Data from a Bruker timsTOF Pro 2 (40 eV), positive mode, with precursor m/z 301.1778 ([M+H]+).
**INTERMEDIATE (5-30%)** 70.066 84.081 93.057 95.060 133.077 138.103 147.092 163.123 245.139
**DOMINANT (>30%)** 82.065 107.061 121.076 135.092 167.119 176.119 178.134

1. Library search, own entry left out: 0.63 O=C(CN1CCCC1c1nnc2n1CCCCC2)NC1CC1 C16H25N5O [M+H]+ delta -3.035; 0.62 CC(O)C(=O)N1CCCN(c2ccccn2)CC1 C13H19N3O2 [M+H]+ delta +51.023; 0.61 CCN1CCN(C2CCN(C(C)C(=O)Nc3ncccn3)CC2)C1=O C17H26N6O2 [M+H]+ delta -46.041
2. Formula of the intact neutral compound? C15H20N6O
3. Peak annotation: 178.134 C10H16N3+; 176.119 C10H14N3+; 147.092 C9H11N2+; 135.092 C8H11N2+; 121.076 C7H9N2+; 107.061 C6H7N2+; 84.081 C5H10N+; 82.065 C5H8N+
4. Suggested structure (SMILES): c1(C(=O)N2CCN(c3ccncc3)CC2C)cn(CC)nn1
